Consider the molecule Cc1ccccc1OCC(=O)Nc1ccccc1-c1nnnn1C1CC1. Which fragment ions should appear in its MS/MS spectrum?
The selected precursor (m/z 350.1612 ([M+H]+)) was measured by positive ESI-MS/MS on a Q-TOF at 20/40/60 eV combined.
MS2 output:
| m/z | rel. int. |
|---|---|
| 131.061 | 100 |
| 214.109 | 96 |
| 91.055 | 74 |
| 121.066 | 36 |
| 350.163 | 28 |
| 186.104 | 17 |
| 104.051 | 15 |
| 202.110 | 11 |
| 157.077 | 8 |
| 307.146 | 8 |
| 93.071 | 6 |
| 322.168 | 6 |
| 77.040 | 5 |
| 159.091 | 4 |
| 119.061 | 4 |
| 118.053 | 4 |
